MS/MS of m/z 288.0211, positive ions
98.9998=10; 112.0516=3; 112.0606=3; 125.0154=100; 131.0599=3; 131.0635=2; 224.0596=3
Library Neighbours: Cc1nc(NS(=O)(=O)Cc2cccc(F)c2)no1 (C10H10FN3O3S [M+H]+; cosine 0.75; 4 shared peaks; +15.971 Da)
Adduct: [M+H]+
Neutral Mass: 287.0131
Candidate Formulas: C10H10ClN3O3S (+2.4 ppm), C9H15Cl2NO3S (-4.0 ppm), C16H5N3OS (-5.3 ppm), C11H11ClNO4P (+8.4 ppm), C11H5N5O3S (+8.8 ppm); 46 CHNOPSFCl formulas within 10 ppm
Formula: C10H10ClN3O3S
Fragments: 125.0154 C7H6Cl+
Diagnostic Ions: 125.0154 = chlorobenzyl
Smiles: Cn1c(O)nnc1S(=O)(=O)Cc1ccc(Cl)cc1
Instrument: Bruker timsTOF Pro 2
Collision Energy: 40 eV
Ccs: 156.8
